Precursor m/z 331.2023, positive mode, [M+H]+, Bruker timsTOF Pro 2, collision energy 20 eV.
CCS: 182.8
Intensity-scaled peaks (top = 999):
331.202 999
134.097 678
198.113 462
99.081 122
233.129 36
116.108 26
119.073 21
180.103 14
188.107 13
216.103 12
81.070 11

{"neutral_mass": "330.1943", "fragments": "198.113 C10H16NO3+, 134.097 C9H12N+, 99.081 C6H11O+", "formula": "C19H26N2O3", "rdbe": "8", "groups": "amide, lactam, benzene ring", "smiles": "CCc1ccccc1N1CC(C(=O)NC(C)C2CCCO2)CC1=O", "name": "1-(2-ethylphenyl)-5-oxo-N-[1-(oxolan-2-yl)ethyl]pyrrolidine-3-carboxamide"}
